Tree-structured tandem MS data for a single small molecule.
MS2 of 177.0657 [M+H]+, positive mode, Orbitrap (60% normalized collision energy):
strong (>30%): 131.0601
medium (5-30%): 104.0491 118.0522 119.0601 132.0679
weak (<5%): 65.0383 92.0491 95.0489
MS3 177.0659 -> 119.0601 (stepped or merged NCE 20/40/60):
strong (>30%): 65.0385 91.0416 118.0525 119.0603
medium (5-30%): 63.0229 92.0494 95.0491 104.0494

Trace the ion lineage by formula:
C9H9N2O2+ -(C2H2O2)-> C7H7N2+
- What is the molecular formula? C9H8N2O2
- Any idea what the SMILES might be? O=C(O)Cn1cnc2ccccc21
